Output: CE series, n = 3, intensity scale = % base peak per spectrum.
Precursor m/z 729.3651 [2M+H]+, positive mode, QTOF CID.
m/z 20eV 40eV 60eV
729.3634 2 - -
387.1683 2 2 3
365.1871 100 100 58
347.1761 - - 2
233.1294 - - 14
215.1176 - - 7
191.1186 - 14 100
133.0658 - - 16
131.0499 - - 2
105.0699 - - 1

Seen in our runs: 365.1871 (C22H25N2O3+) tops the low-energy scan, 191.1186 (C11H15N2O+) tops the high-energy scan.
fragments: 365.1871 C22H25N2O3+; 233.1294 C13H17N2O2+; 191.1186 C11H15N2O+; 133.0658 C9H9O+
formula: C22H24N2O3
smiles: O=C(CC1CCOc2ccccc21)Nc1cccc(N2CCCCC2=O)c1
